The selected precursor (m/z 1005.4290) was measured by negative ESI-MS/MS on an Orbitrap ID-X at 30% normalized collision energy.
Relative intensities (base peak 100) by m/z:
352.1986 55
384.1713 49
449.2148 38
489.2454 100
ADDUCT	[M-H]-
FORMULA	C43H66N12O12S2
PRECURSOR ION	C43H65N12O12S2-
